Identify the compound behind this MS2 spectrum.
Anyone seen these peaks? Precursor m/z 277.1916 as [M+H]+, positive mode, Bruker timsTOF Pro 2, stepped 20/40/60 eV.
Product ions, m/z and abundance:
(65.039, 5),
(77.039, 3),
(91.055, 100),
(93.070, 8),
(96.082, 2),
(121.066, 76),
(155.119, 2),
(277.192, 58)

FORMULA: C16H24N2O2
SMILES: COc1ccccc1CN1CCCC(CCC(N)=O)C1
